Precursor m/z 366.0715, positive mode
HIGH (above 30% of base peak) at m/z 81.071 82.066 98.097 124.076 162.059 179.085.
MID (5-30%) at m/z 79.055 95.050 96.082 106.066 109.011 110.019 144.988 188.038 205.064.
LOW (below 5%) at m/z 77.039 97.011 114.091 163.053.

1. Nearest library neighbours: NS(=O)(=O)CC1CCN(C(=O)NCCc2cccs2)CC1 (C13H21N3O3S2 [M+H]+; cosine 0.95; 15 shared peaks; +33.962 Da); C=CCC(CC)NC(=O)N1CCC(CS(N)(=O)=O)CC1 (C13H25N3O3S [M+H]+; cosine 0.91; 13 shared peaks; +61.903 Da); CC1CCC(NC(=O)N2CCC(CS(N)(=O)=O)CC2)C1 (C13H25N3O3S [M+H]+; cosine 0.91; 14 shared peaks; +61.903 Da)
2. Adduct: [M+H]+
3. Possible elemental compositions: C13H11F4N3O5 (+2.0 ppm), C13H20ClN3O3S2 (+2.1 ppm), C21H10F3NO2 (-5.9 ppm), C16H13ClF5NO (+10.0 ppm); 140 CHNOPSFCl formulas within 10 ppm
4. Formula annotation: C13H20ClN3O3S2
5. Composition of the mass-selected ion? C13H21ClN3O3S2+
6. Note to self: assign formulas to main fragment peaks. 179.085 C6H15N2O2S+, 98.097 C6H12N+, 82.066 C5H8N+
7. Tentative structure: NS(=O)(=O)CC1CCN(C(=O)NCCc2ccc(Cl)s2)CC1
8. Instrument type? Bruker timsTOF Pro 2
9. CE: 40 eV
10. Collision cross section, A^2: 177.3
